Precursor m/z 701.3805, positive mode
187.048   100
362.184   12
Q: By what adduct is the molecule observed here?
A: [2M+Na]+
Q: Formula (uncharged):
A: C20H25N3O2
Q: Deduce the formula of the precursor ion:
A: C40H50N6NaO4+
Q: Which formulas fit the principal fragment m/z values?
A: 362.184 C20H25N3NaO2+; 187.048 C8H8N2NaO2+
Q: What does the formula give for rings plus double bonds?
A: 10
Q: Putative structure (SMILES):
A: Cc1ccn(C)c(=O)c1NC(=O)N1CCc2c(cccc2C(C)C)C1
Q: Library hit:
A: N-(1,4-dimethyl-2-oxo-1,2-dihydropyridin-3-yl)-5-(propan-2-yl)-1,2,3,4-tetrahydroisoquinoline-2-carboxamide
Q: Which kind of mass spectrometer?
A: Bruker timsTOF Pro 2
Q: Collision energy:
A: 60 eV
Q: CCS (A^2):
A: 262.0
